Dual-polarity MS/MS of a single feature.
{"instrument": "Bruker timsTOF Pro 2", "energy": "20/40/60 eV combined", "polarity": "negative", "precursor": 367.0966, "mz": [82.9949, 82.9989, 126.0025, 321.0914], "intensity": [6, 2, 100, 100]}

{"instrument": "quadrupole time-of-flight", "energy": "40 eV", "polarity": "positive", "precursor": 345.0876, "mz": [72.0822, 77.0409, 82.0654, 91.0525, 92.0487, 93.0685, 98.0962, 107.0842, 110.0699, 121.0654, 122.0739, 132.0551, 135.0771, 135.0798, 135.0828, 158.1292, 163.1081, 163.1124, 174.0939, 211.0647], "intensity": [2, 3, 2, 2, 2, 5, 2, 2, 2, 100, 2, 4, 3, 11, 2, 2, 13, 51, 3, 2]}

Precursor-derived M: 322.0984 from 367.0966 as [M+HCOO]-, 322.0984 from 345.0876 as [M+Na]+.
Question: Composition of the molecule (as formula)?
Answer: C15H18N2O4S
Question: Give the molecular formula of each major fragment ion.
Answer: from the [M+HCOO]- precursor, 321.0914 C15H17N2O4S-, 126.0025 C5H4NOS-, 82.9949 C4H3S-
Question: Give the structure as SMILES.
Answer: CCc1ccc(C(COC)NC(=O)c2cc(C(N)=O)cs2)o1
Question: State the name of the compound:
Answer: N2-[1-(5-ethylfuran-2-yl)-2-methoxyethyl]thiophene-2,4-dicarboxamide
